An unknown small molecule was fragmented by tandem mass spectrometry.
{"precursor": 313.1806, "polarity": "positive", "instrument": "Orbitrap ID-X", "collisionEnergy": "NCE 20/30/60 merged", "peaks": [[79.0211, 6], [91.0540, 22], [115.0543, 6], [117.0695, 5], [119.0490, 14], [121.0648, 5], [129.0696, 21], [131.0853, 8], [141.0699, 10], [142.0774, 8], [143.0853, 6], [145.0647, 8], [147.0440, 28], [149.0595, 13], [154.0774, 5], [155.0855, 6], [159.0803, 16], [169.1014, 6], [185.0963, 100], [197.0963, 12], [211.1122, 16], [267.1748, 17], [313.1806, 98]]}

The [M+H-H2O]+ assignment implies a neutral mass of 313.1806 + 17.0033 = 330.1839 Da.
Searched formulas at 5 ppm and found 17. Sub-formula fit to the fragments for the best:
C13H26N6O2S +0.3 ppm, 45%
C11H28FN4O4P +2.0 ppm, 48%
C20H26O4 +2.4 ppm, 98%
C10H24F2N6O4 +3.6 ppm, 56%
Fragment-based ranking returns C20H26O4; error = +2.4 ppm, RDBE = 8.
Given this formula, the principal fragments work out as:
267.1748 C19H23O+, loss of formic acid (or H2O + CO) (CH2O2)
211.1122 C15H15O+, loss of C5H10O2
185.0963 C13H13O+, loss of C7H12O2
159.0803 C11H11O+, loss of C9H14O2
149.0595 C9H9O2+, loss of C11H16O
147.0440 C9H7O2+, loss of C11H18O
129.0696 C10H9+, loss of C10H16O3
119.0490 C8H7O+, loss of C12H18O2
91.0540 C7H7+, loss of C13H18O3
Substructures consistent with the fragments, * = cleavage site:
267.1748 *C(C)(C)c1ccc2c(c1)C(=O)CC1C(*)(C)CCCC21C
Class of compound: Diterpenoids
Name: 15-Hydroxy-7-oxodehydroabietic acid; Formula: C20H26O4; SMILES: C1CCC(C)(C(=O)O)C2CC(=O)c3cc(C(C)(C)O)ccc3C12C
